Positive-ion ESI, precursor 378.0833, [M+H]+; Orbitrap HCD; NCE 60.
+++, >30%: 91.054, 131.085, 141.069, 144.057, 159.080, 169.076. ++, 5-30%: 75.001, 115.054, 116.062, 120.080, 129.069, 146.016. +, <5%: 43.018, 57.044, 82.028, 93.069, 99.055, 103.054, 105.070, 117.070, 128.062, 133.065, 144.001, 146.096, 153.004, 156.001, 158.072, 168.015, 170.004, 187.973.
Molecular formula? C18H17ClFN3OS. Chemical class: Benzene and substituted derivatives / Halobenzenes. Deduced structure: Cc1ccc(C2CC2C(=O)NNC(=S)Nc2ccc(F)c(Cl)c2)cc1.
